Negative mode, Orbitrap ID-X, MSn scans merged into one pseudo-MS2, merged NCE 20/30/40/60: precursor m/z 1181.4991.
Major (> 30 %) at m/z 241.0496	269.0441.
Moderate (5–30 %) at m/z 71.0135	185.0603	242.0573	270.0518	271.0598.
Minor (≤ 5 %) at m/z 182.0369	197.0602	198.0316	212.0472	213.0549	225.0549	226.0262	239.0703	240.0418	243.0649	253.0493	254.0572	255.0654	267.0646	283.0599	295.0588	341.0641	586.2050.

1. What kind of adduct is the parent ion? [M-H]-
2. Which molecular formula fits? C57H82O26
3. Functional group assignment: ester, ketone, phenol, alcohol, methoxy, benzene ring
4. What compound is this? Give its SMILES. COC(C(=O)C(O)C(C)O)C1Cc2cc3cc(OC4CC(OC5CC(O)C(OC)C(C)O5)C(OC(C)=O)C(C)O4)c(C)c(O)c3c(O)c2C(=O)C1OC1CC(OC2CC(OC3CC(C)(O)C(OC(C)=O)C(C)O3)C(O)C(C)O2)C(O)C(C)O1
5. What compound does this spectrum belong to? chromomycin a3
